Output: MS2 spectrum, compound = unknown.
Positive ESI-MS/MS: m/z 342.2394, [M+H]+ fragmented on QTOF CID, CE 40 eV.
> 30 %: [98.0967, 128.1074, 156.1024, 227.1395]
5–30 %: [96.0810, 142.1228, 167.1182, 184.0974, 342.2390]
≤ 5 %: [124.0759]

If [M+H]+ is correct, the neutral compound is 342.2394 - 1.0073 = 341.2321 Da.
Against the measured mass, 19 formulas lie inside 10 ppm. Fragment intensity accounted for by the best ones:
C17H31N3O4 +2.0 ppm, 100%
C13H27N9O2 +9.8 ppm, 82%
C22H31NO2 -9.8 ppm, 75%
Top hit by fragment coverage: C17H31N3O4 [+2.0 ppm, RDBE 4]
So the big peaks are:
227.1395 C11H19N2O3+, loss of C6H13NO
167.1182 C9H15N2O+, loss of C8H17NO3
156.1024 C8H14NO2+, loss of C9H18N2O2
128.1074 C7H14NO+, loss of C10H18N2O3
98.0967 C6H12N+, loss of C11H20N2O4
Answer: C17H31N3O4, COC1CCCCN(CC(=O)NCCN2CCOCC2(C)C)C1=O
